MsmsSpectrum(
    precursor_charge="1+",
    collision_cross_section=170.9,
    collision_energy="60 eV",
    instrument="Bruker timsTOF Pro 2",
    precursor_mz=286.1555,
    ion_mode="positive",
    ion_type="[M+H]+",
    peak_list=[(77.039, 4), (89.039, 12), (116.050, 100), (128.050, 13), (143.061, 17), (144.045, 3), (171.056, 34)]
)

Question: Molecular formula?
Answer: C16H19N3O2
Question: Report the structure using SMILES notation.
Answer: C1COC(C)(CNC(=O)c2c[nH]c(-c3ccccc3)n2)C1
